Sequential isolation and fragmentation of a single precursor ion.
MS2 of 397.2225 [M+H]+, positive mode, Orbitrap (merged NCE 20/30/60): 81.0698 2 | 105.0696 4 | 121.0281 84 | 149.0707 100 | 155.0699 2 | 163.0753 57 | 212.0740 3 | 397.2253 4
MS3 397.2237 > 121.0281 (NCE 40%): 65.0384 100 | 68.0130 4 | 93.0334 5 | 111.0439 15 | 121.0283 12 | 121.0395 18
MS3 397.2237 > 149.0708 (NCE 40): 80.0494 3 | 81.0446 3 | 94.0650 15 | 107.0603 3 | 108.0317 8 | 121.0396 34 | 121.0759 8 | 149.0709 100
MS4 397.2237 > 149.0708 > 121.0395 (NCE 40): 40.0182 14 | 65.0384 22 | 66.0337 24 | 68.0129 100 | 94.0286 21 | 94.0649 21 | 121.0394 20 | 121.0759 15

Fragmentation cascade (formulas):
C22H29N4O3+ -(C15H24N4O)-> C7H5O2+
C22H29N4O3+ -(C14H20N2O2)-> C8H9N2O+ -(C2H4)-> C6H5N2O+
1. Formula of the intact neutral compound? C22H28N4O3
2. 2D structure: CC(C)Oc1ccc(C(=O)N2CCN(C(=O)c3cnn4c3CCCC4)CC2)cc1
